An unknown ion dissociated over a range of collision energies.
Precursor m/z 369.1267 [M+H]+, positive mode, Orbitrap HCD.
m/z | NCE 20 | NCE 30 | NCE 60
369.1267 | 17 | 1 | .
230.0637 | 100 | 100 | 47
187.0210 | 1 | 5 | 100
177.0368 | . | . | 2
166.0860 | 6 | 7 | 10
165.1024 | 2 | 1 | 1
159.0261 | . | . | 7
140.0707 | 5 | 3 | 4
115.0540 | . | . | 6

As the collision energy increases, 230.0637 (C13H12NOS+) gives way to 187.0210 (C11H7OS+) as the dominant ion.
Q: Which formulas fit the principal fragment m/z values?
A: 230.0637 C13H12NOS+, 187.0210 C11H7OS+
Q: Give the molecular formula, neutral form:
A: C20H20N2O3S
Q: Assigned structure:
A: COc1cc(C)n(CCNC(=O)c2ccc(-c3ccsc3)cc2)c(=O)c1
